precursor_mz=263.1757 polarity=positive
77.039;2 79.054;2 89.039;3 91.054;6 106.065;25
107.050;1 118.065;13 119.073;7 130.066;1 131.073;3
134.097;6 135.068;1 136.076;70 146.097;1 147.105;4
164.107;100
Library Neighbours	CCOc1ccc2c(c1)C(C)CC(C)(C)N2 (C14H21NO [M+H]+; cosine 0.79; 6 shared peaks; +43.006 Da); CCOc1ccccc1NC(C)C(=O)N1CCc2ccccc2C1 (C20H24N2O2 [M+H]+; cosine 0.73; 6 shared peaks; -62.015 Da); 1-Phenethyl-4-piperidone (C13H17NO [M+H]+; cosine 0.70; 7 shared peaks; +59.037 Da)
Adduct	[M+H]+
Formula	C15H22N2O2
Smiles	CCN(CC(=O)N(C)C1CC1)c1cccc(CO)c1
Name	N-cyclopropyl-2-{ethyl[3-(hydroxymethyl)phenyl]amino}-N-methylacetamide
Instrument	Bruker timsTOF Pro 2
Collision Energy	40 eV
Ccs	165.0
